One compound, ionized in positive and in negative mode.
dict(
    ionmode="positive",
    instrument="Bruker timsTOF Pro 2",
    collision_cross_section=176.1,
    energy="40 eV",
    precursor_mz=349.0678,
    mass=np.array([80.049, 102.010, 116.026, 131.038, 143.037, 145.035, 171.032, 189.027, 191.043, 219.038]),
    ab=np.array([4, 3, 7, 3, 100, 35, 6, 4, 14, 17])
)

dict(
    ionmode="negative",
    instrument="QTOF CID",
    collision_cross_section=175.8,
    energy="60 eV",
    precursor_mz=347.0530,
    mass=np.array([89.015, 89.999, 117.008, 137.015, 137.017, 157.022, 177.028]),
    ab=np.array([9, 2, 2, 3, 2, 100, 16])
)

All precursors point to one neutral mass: 348.0605 from 349.0678 as [M+H]+, 348.0603 from 347.0530 as [M-H]-.
Which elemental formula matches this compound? C13H12ClF3N4O2
Note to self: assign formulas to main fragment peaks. from the [M+H]+ precursor, 219.038 C8H6F3N2O2+, 191.043 C7H6F3N2O+, 171.032 C7H8ClN2O+, 143.037 C6H8ClN2+, 80.049 C5H6N+
Molecular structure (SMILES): Cc1nn(CC(=O)Nc2cc(C(F)(F)F)c[nH]c2=O)c(C)c1Cl
